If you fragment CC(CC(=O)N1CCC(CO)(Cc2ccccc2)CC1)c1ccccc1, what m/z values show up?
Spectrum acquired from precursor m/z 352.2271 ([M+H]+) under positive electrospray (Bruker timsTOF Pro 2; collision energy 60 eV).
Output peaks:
add_peak(77.039, 15) [C6H5+] add_peak(79.055, 14) [C6H7+] add_peak(82.066, 4) [C5H8N+] add_peak(91.055, 53) [C7H7+] add_peak(96.081, 4) [C6H10N+] add_peak(103.055, 14) [C8H7+] add_peak(105.070, 100) [C8H9+] add_peak(115.055, 3) [C9H7+] add_peak(117.070, 7) [C9H9+] add_peak(128.062, 2) [C10H8+] add_peak(129.070, 4) [C10H9+] add_peak(188.144, 3) [C13H18N+]
